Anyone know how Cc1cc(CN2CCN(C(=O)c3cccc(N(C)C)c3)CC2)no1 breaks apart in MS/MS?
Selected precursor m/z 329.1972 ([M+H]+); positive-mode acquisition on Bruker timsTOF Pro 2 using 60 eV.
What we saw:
mz 77.039 abund 44 [C6H5+] / mz 79.054 abund 26 [C6H7+] / mz 91.054 abund 32 [C7H7+] / mz 93.070 abund 18 / mz 104.050 abund 30 [C7H6N+] / mz 105.057 abund 53 [C7H7N+] / mz 118.066 abund 13 [C8H8N+] / mz 120.081 abund 100 [C8H10N+]
